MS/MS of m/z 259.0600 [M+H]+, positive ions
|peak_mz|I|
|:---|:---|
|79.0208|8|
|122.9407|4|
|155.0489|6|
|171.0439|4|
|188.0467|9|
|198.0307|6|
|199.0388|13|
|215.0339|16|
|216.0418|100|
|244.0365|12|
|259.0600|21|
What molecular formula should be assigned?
C14H10O5
MS2 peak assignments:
216.0418 C12H8O4+; 215.0339 C12H7O4+; 199.0388 C12H7O3+
To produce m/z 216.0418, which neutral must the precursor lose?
C2H3O
Degree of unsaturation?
10
Compound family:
Benzopyrans
Annotated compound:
Gentisin
Enter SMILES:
o1c2ccc(O)cc2c(=O)c2c(O)cc(OC)cc12
Occurrence, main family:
Gentianaceae
Instrument:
Orbitrap ID-X
Which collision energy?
NCE 60%
